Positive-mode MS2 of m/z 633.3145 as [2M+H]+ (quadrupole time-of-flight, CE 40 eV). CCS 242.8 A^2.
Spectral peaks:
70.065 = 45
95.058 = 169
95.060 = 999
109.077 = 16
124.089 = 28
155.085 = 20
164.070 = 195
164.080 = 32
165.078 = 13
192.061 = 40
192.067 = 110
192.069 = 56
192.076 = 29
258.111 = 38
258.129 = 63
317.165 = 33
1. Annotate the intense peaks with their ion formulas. 192.067 C10H10NO3+, 164.070 C9H10NO2+, 95.060 C5H7N2+, 70.065 C4H8N+
2. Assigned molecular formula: C16H20N4O3
3. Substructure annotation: amide; pyrrolidine; furan; pyrazole
4. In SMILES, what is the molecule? CN(Cc1cnn(C)c1)C(=O)C1CCCN1C(=O)c1ccco1
